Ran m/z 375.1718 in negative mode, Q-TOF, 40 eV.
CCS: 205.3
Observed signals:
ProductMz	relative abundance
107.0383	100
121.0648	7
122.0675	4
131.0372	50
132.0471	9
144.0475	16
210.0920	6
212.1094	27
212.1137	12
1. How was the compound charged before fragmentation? [M-H]-
2. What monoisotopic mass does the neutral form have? 376.1787
3. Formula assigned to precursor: C23H23N2O3-
4. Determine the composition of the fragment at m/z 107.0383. C6H5NO-
5. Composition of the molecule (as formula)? C23H24N2O3
6. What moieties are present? amide, methoxy, benzene ring, pyridine
7. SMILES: COCc1ccccc1C(=O)NCc1ccc(Oc2cc(C)ccc2C)nc1
